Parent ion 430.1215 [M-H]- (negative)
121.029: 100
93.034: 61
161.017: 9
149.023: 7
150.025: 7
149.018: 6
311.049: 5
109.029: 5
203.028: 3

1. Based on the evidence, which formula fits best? C24H21N3O3S
2. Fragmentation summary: 311.049 C16H11N2O3S-; 203.028 C10H7N2OS-; 161.017 C8H5N2S-; 150.025 C7H6N2S-; 149.018 C7H5N2S-; 121.029 C7H5O2-; 109.029 C6H5O2-; 93.034 C6H5O-
3. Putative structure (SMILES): N#Cc1c(NC(=O)C2COc3ccccc3O2)sc2c1CCN(Cc1ccccc1)C2
4. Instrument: Orbitrap ID-X
5. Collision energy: NCE 60%
